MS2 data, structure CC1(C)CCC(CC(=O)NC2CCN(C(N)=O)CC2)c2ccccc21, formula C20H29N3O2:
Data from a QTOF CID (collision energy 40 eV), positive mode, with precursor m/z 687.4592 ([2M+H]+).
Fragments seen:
344.2343 → 94 (C20H30N3O2+)
327.2074 → 25 (C20H27N2O2+)
198.1237 → 3 (C9H16N3O2+)
155.0829 → 3 (C7H11N2O2+)
144.1138 → 15 (C6H14N3O+)
127.0874 → 100 (C6H11N2O+)
Ion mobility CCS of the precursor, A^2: 262.3
